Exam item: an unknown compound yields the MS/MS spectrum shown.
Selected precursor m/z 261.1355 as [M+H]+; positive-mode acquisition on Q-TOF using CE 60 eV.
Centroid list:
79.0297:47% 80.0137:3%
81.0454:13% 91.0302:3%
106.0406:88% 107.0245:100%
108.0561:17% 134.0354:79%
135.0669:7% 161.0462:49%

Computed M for [M+H]+: 261.1355 - 1.0073 = 260.1282
12 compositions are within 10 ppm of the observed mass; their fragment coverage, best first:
C13H16N4O2 +3.5 ppm, 100%
C8H17ClN8 +6.7 ppm, 76%
C11H21N2O3P -2.9 ppm, 75%
C13H16N4O2 (+3.5 ppm, RDBE 8) gives the best fit to the product ions.
Going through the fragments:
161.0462 C7H5N4O+, loss of C6H12O
135.0669 C6H7N4+, loss of C7H10O2
The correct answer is 2-cyclobutyl-2-hydroxy-N-{[1,2,4]triazolo[4,3-a]pyridin-6-yl}propanamide, C13H16N4O2, SMILES CC(O)(C(=O)Nc1ccc2nncn2c1)C1CCC1.
